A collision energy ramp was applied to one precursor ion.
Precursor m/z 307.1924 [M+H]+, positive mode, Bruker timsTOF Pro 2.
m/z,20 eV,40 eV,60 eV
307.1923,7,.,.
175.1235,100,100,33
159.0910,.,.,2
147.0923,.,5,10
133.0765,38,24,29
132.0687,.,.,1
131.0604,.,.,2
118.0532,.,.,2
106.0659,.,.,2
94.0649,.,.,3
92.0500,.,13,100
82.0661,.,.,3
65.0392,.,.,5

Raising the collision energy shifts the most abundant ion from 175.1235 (C11H15N2+) to 92.0500 (C6H6N+).
fragments	175.1235 C11H15N2+, 147.0923 C9H11N2+, 133.0765 C8H9N2+, 92.0500 C6H6N+
formula	C19H22N4
smiles	Cn1c(C2CCCCN2Cc2ccncc2)nc2ccccc21
